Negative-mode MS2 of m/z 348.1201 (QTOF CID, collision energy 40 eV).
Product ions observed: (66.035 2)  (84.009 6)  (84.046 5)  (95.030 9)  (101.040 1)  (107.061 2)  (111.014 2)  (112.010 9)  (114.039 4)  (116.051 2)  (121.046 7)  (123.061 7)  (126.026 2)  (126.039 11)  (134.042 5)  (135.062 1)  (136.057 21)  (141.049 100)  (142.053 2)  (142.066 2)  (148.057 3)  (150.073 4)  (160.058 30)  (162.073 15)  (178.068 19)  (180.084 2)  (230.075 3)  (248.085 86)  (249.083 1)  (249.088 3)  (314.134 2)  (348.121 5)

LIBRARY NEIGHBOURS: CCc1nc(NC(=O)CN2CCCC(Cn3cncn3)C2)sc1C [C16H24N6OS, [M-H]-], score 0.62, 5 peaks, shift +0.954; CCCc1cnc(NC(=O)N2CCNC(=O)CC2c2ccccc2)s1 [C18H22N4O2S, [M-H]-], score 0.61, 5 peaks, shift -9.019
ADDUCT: [M-H]-
NEUTRAL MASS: 349.1260
FORMULA: C17H20FN3O2S
FRAGMENTS: 178.068 C10H9FNO-; 162.073 C10H9FN-; 160.058 C10H7FN-; 141.049 C6H9N2S-; 136.057 C8H7FN-
SMILES: CCc1nc(NC(=O)N2CC(O)CC2c2cccc(F)c2)sc1C
